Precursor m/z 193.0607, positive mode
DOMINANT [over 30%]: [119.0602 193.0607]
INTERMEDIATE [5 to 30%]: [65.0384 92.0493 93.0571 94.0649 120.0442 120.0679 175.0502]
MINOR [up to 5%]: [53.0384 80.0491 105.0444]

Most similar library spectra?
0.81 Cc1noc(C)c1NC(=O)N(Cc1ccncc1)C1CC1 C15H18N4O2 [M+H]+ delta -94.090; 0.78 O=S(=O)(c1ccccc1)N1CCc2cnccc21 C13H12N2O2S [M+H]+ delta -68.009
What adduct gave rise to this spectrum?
[M+H]+
Exact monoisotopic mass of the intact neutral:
192.0535
Possible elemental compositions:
C9H8N2O3 (-0.4 ppm), C7H10F2N2S (+0.8 ppm)
What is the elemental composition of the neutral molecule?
C9H8N2O3
For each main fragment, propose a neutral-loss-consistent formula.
175.0502 C9H7N2O2+; 120.0679 C7H8N2+; 119.0602 C7H7N2+
Name:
5-(1-Methyl-1H-pyrazol-4-yl)furan-2-carboxylic acid
What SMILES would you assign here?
Cn1cc(-c2ccc(C(=O)O)o2)cn1
Instrument:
Orbitrap ID-X, MSn scans merged into one pseudo-MS2
Energy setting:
stepped or merged NCE 20/40/45/60
